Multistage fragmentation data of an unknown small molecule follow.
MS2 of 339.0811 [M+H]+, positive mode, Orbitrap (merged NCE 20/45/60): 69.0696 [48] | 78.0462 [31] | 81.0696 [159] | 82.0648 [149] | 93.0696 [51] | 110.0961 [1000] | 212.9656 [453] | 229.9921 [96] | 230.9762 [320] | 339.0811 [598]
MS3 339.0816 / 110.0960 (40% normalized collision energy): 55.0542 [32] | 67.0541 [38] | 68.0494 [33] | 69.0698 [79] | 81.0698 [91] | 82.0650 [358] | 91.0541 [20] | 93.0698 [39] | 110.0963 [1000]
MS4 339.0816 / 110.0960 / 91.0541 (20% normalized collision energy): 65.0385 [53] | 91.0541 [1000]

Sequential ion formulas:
C14H20BrN4O+, minus C7H8BrN3O gives C7H12N+, minus H5N gives C7H7+
formula: C14H19BrN4O
smiles: C12(NC(=O)c3nn4c(c3Br)CCC4)CCCC1NCC2
